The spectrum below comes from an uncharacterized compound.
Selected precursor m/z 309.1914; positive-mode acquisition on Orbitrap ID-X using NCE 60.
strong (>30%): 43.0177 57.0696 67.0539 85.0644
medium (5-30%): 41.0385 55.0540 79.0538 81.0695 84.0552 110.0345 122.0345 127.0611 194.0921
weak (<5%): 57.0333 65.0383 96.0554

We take [M+H]+, so the intact neutral weighs 309.1914 - 1.0073 = 308.1841 Da.
Searched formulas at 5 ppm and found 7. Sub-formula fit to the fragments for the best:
C10H25ClN8O +0.4 ppm, 85%
C9H25N8O2P +1.0 ppm, 86%
C15H24N4O3 -2.3 ppm, 100%
Highest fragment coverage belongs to C15H24N4O3, which deviates by -2.3 ppm and has RDBE 6.
Fragment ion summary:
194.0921 C9H12N3O2+, loss of C6H13NO
122.0345 C5H4N3O+, loss of C10H21NO2
110.0345 C4H4N3O+, loss of C11H21NO2
85.0644 C5H9O+, loss of C10H16N4O2
81.0695 C6H9+, loss of C9H16N4O3
67.0539 C5H7+, loss of C10H18N4O3
57.0696 C4H9+, loss of C11H16N4O3; butyl cation
55.0540 C4H7+, loss of C11H18N4O3
43.0177 C2H3O+, loss of C13H22N4O2
Explained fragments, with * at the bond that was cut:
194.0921 *C(=O)Nc1cnn(CC2CCCO2)c1
122.0345 *Cn1cc(NC(*)=O)cn1
110.0345 *C(=O)Nc1cnn(*)c1
85.0644 *CC1CCCO1
Record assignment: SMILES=O=C(Nc1cnn(CC2CCCO2)c1)NC1CCC(O)CC1; formula=C15H24N4O3
